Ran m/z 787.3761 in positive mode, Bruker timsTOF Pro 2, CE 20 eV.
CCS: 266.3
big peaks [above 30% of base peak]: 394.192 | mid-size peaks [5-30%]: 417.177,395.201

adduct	[2M+H]+
formula	C23H24FN3O2
fragments	394.192 C23H25FN3O2+
